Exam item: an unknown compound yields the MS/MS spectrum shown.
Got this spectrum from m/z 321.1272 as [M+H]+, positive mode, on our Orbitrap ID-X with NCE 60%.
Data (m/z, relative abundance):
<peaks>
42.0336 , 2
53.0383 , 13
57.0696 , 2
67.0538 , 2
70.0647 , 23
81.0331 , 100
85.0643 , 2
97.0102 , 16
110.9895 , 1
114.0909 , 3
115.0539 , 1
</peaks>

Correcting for [M+H]+, the parent compound comes out at 321.1272 - 1.0073 = 320.1199 Da.
formula_candidates=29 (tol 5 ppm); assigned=C16H20N2O3S; error=+1.4 ppm; rdbe=8
Annotated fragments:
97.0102 C5H5S+, loss of C11H16N2O3
81.0331 C5H5O+, loss of C11H16N2O2S
70.0647 C4H8N+, loss of C12H13NO3S
53.0383 C4H5+, loss of C12H16N2O3S
Which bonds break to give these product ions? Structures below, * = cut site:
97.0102 *Cc1cccs1
81.0331 *Cc1ccco1
Correct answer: O=C(NCc1cccs1)N(Cc1ccco1)C1CCOCC1 with formula C16H20N2O3S
